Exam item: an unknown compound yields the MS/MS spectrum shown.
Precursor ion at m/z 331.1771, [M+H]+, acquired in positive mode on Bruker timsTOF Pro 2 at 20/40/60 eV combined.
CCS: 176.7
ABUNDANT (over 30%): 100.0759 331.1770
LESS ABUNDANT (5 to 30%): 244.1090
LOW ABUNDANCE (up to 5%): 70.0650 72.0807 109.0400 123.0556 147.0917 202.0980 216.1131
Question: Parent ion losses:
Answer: C4H9NO (morpholine) to 244.1090
Question: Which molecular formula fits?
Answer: C17H22N4O3
Question: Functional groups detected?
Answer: amide, tertiary amine, benzene ring, morpholine, pyrazole
Question: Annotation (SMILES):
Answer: Cc1c(NC(=O)CN2CCOCC2)c(=O)n(-c2ccccc2)n1C
